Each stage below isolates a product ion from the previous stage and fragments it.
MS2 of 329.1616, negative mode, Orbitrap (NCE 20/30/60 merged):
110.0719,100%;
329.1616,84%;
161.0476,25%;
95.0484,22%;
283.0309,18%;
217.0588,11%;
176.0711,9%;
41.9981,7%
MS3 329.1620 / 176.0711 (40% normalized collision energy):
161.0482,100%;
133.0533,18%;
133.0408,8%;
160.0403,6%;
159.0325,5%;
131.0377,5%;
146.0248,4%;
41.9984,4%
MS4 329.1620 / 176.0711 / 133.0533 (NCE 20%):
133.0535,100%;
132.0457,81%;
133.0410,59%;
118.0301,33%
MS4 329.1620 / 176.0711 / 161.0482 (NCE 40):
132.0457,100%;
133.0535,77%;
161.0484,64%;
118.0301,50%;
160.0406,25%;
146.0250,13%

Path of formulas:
C17H21N4O3-, minus C7H11N3O gives C10H10NO2-, minus C2H3O gives C8H7NO-
C17H21N4O3-, minus C7H11N3O gives C10H10NO2-, minus CH3 gives C9H7NO2-
1. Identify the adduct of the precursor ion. [M-H]-
2. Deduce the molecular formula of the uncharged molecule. C17H22N4O3
3. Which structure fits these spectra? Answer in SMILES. COc1cc2c(cc1OC)CN(C(=O)Nc1cc(C)nn1C)CC2
